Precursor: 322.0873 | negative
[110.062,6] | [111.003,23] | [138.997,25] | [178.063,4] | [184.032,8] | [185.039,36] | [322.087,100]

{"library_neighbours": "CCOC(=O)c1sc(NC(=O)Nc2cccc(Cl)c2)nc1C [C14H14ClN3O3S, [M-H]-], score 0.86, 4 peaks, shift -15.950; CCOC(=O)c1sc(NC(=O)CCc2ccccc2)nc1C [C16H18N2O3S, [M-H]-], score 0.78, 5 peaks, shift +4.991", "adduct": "[M-H]-", "neutral_mass": "323.0940", "formula": "C14H17N3O4S", "fragments": "185.039 C7H9N2O2S-; 184.032 C7H8N2O2S-; 138.997 C5H3N2OS-; 111.003 C4H3N2S-; 110.062 C6H8NO-", "groups": "ester, amide, thiazole", "smiles": "CCOC(=O)c1sc(NC(=O)c2c(CC)noc2C)nc1C", "instrument": "Bruker timsTOF Pro 2", "collision_energy": "stepped 20/40/60 eV", "ccs": "180.5"}
